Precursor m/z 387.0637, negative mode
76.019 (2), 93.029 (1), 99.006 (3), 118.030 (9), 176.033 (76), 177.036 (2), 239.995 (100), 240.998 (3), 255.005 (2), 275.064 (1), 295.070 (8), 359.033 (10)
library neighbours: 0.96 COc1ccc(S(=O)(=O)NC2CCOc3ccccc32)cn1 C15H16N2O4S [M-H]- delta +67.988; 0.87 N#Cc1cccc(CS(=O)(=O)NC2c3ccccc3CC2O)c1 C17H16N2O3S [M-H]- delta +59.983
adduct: [M-H]-
formula: C16H15F3N2O4S
groups: sulfonamide, benzene ring, pyridine, trifluoromethyl
smiles: O=S(=O)(NC1CCOc2ccccc21)c1ccc(OCC(F)(F)F)nc1
instrument: Bruker timsTOF Pro 2
collision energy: 40 eV
ccs: 184.6
